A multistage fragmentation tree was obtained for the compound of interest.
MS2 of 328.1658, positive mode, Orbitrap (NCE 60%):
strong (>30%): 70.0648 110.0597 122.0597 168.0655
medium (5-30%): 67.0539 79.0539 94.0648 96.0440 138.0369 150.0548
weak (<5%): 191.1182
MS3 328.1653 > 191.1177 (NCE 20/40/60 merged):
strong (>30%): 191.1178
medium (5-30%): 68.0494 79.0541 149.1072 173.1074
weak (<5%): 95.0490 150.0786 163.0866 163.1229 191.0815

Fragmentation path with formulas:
C18H22N3O3+ -(C7H7NO2)-> C11H15N2O+
- In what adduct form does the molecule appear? [M+H]+
- Which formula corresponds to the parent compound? C18H21N3O3
- Structure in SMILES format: C1CN(C(=O)c2noc3c2CCCC3)CC1Oc1ccc(C)cn1
